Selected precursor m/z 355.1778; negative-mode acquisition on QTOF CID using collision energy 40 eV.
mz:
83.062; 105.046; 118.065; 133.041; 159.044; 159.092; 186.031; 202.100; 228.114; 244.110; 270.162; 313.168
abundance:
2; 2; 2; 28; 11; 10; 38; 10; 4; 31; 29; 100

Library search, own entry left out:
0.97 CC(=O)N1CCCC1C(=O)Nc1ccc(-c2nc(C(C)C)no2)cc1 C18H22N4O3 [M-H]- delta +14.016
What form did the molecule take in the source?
[M-H]-
Monoisotopic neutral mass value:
356.1848
Which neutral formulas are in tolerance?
C19H24N4O3 (+0.7 ppm), C15H32O7S (-5.0 ppm), C12H29N4O6P (+7.3 ppm); 51 CHNOPSFCl formulas within 10 ppm
What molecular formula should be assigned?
C19H24N4O3
Precursor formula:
C19H23N4O3-
Substructures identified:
amide; benzene ring; piperidine
Annotated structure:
CC(=O)N1CCCCC1C(=O)Nc1ccc(-c2nc(C(C)C)no2)cc1
